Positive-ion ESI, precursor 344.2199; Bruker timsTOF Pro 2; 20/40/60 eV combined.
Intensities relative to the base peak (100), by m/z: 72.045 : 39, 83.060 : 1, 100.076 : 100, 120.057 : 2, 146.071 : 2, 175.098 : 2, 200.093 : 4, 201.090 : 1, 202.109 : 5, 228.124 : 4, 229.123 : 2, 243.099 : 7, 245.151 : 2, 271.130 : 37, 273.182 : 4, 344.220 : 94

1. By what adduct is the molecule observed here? [M+H]+
2. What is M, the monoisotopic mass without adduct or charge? 343.2121
3. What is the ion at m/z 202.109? C10H12N5+
4. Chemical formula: C17H25N7O
5. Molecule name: N,N-diethyl-4-[6-(3-methyl-1H-pyrazol-1-yl)pyridazin-3-yl]piperazine-1-carboxamide
6. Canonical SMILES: CCN(CC)C(=O)N1CCN(c2ccc(-n3ccc(C)n3)nn2)CC1
